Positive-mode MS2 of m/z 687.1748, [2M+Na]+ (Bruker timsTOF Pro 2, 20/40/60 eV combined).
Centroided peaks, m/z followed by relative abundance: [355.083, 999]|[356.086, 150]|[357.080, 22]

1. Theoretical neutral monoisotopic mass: 332.0928
2. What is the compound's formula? C17H17ClN2O3
